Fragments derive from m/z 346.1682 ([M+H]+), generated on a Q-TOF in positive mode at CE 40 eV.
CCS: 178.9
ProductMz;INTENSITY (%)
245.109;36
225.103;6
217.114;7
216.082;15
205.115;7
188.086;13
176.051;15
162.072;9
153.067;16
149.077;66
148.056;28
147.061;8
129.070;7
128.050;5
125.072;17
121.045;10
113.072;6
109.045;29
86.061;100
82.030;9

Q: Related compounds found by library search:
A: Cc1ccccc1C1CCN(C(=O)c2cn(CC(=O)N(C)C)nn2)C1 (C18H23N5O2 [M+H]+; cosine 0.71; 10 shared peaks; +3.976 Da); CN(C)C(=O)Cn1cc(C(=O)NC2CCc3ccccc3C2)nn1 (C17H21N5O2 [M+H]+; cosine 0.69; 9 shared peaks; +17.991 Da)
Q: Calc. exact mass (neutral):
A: 345.1601
Q: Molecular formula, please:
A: C17H20FN5O2
Q: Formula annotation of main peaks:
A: 176.051 C10H7FNO+, 162.072 C10H9FN+, 149.077 C10H10F+, 148.056 C9H7FN+, 147.061 C10H8F+, 121.045 C8H6F+, 109.045 C7H6F+, 86.061 C4H8NO+
Q: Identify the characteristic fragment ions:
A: 109.045 = fluorobenzyl
Q: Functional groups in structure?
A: amide; benzene ring; pyrrolidine; aryl fluoride
Q: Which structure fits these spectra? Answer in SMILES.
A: CN(C)C(=O)Cn1cc(C(=O)N2CCCC2c2cccc(F)c2)nn1
